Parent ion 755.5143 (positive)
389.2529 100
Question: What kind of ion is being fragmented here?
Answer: [2M+Na]+
Question: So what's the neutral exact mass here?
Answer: 366.2631
Question: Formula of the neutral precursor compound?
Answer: C19H34N4O3
Question: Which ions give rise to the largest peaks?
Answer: 389.2529 C19H34N4NaO3+
Question: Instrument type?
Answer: Bruker timsTOF Pro 2
Question: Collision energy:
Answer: 20/40/60 eV combined
Question: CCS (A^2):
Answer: 285.0
